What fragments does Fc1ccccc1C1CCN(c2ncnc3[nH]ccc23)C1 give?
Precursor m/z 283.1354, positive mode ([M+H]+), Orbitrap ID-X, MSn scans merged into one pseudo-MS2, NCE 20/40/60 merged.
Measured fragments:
283.1353 [100] C16H16FN4+
147.0663 [72] C7H7N4+
118.0399 [35] C6H4N3+
109.0446 [19] C7H6F+
64.0181 [15]
159.0664 [10] C8H7N4+
83.0290 [8]
108.0555 [6]
93.0446 [4]
82.0287 [4]
81.0446 [4]
57.0134 [4]
91.0290 [4]
135.0663 [3] C6H7N4+
149.0759 [3] C10H10F+
